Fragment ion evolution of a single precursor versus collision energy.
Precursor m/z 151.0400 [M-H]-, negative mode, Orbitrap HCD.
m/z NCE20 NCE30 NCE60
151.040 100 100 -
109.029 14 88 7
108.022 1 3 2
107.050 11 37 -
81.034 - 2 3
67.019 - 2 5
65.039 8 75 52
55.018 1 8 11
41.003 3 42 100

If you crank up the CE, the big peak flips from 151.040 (C8H7O3-) to 41.003 (C2HO-).
FRAGMENTS: 109.029 C6H5O2-, 107.050 C7H7O-, 65.039 C5H5-, 41.003 C2HO-
FORMULA: C8H8O3
SMILES: CC(=O)c1cc(O)cc(O)c1
NAME: 3',5'-Dihydroxyacetophenone
